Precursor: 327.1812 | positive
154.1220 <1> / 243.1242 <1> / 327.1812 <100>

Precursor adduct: [M+H]+. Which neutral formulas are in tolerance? C18H22N4O2 (-1.1 ppm), C13H23ClN8 (+1.5 ppm), C17H26O6 (+3.0 ppm), C11H22N10S (-3.2 ppm); 17 CHNOPSFCl formulas within 5 ppm. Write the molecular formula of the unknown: C18H22N4O2. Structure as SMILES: O=C(NC1CCN(C2CCOCC2)C1)c1ccc2nccnc2c1. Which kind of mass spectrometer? Orbitrap ID-X. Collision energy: NCE 20.
